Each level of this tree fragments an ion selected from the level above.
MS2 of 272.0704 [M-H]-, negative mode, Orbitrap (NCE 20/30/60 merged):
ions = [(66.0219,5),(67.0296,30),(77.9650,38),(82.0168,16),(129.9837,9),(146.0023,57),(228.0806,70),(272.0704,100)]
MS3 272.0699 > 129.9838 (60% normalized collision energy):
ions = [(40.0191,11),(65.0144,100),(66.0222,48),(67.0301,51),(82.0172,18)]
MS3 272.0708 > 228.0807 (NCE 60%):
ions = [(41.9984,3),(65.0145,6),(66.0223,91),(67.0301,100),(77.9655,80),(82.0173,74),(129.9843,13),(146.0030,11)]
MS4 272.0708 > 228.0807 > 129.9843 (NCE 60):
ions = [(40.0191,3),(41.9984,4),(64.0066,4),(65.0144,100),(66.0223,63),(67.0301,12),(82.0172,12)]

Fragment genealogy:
C10H14N3O4S- -(C7H12NO2)-> C3H2N2O2S-
C10H14N3O4S- -(CO2)-> C9H14N3O2S- -(C6H12N)-> C3H2N2O2S-
{"formula": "C10H15N3O4S", "smiles": "CCC1(C(=O)O)CCN(S(=O)(=O)c2cnc[nH]2)C1"}
